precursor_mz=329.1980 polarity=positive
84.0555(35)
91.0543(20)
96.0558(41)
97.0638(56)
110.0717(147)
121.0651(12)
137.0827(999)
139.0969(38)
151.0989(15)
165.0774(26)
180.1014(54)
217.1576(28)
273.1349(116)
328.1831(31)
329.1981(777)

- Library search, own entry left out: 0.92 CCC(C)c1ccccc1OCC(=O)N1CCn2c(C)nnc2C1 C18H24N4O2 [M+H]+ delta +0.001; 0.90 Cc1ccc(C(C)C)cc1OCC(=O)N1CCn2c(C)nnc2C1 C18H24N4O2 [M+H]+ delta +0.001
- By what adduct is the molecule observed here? [M+H]+
- Predicted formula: C18H24N4O2
- Fragment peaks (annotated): 273.1349 C14H17N4O2+, 139.0969 C6H11N4+, 137.0827 C6H9N4+, 110.0717 C5H8N3+, 96.0558 C4H6N3+, 84.0555 C3H6N3+
- Structure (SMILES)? C(=O)(COc1ccccc1C(C)(C)C)N1CCn2c(C)nnc2C1
- Instrument: Bruker timsTOF Pro 2
- Collision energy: 20/40/60 eV combined
- Collision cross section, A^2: 176.2
